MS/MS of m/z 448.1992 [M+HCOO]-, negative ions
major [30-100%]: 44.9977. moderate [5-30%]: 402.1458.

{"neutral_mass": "403.2008", "formula": "C23H25N5O2", "groups": "amide; benzene ring; pyrrolidine", "smiles": "Cc1noc(C)c1CC(=O)N1CC2CN(c3ccc(-c4ccccc4)nn3)CC2C1", "instrument": "Orbitrap ID-X", "collision_energy": "NCE 15%"}
